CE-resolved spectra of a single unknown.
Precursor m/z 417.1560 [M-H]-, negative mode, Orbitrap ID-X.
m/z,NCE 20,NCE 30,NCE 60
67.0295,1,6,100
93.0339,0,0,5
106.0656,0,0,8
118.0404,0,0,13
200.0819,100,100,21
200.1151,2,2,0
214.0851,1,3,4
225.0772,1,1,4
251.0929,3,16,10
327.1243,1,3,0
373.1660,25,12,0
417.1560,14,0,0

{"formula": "C23H22N4O4", "smiles": "CCOc1ccccc1C1C=C(C(=O)O)Nc2c(C(=O)Nc3cccc(C)c3)cnn21"}
